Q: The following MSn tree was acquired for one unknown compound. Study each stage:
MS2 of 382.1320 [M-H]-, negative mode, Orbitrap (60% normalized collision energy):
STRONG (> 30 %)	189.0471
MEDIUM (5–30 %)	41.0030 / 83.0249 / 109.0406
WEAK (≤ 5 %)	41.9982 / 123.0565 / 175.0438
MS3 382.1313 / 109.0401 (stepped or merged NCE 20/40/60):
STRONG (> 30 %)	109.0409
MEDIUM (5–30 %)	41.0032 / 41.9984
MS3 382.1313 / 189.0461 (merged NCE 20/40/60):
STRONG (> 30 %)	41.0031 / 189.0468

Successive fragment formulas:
C19H17FN5O3-, minus C14H12FN3O2 gives C5H5N2O-
Which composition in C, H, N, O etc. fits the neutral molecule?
C19H18FN5O3
Structure, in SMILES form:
c1cc(-c2ccc(=O)n(CCNC(=O)Cn3cnc(C)cc3=O)n2)ccc1F
